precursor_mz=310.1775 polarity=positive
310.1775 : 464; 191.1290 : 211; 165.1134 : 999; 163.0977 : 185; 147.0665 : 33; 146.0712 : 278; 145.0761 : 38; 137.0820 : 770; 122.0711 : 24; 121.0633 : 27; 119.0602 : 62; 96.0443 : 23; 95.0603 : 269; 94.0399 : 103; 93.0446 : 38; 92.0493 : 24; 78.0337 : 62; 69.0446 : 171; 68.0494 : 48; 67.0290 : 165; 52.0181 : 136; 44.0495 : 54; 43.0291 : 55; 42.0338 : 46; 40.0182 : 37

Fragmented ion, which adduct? [M+H]+
What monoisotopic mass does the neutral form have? 309.1702
Candidate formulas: C16H19N7 (+0.1 ppm), C13H28FN3S2 (-2.1 ppm), C13H20FN7O (-3.6 ppm), C15H23N3O4 (+4.4 ppm); 11 CHNOPSFCl formulas within 5 ppm
What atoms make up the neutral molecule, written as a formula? C16H19N7
Ion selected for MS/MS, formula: C16H20N7+
Loss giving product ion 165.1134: C8H7N3
Structural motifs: nitrile, pyridine, piperazine, pyrimidine
Annotated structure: C1CN(c2nccc(NCC)n2)CCN1c1cccnc1C#N
What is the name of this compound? 3-{4-[4-(ethylamino)pyrimidin-2-yl]piperazin-1-yl}pyridine-2-carbonitrile
Which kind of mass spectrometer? Orbitrap ID-X, MSn scans merged into one pseudo-MS2
Collision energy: stepped or merged NCE 20/40/45/60
